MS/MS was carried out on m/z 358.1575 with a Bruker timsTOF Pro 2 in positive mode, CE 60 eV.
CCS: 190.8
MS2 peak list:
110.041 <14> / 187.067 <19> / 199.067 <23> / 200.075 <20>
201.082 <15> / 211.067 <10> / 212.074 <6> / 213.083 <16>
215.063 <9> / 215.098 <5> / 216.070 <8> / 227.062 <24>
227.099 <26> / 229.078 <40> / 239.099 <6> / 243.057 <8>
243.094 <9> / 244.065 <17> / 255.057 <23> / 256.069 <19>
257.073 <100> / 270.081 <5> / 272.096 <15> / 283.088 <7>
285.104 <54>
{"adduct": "[M+H]+", "formula": "C19H20FN3O3", "groups": "amide; methoxy; benzene ring; imidazole; aryl fluoride", "smiles": "CCn1c(-c2ccc(OCC(=O)NC)c(OC)c2)nc2cc(F)ccc21", "name": "2-[4-(1-ethyl-5-fluoro-1H-1,3-benzodiazol-2-yl)-2-methoxyphenoxy]-N-methylacetamide"}
